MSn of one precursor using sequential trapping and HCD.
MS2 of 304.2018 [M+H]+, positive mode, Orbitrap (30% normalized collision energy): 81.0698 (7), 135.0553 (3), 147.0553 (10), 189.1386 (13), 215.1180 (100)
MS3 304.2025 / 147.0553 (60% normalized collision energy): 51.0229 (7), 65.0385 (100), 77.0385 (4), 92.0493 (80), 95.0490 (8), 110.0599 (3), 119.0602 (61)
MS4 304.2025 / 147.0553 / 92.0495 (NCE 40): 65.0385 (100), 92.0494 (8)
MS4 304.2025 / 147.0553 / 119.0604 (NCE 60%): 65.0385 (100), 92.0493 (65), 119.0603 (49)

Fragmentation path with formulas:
C17H26N3O2+, minus C9H19NO gives C8H7N2O+, minus C2HNO gives C6H6N+
C17H26N3O2+, minus C9H19NO gives C8H7N2O+, minus CO gives C7H7N2+
Formula: C17H25N3O2
Smiles: CC(O)CCNC(=O)Nc1ccccc1N1CC2CCC1C2
